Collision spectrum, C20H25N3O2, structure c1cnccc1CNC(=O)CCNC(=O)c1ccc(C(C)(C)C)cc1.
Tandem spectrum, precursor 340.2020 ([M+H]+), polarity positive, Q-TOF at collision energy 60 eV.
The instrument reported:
# m/z;intensity
77.0396;0.04
91.0549;0.32
103.0551;0.05
105.0708;0.41
115.0551;0.06
117.0708;0.13
118.0785;0.64
131.0864;0.06
133.1020;0.18
146.0736;0.55
161.0972;1.00
CCS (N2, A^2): 180.6
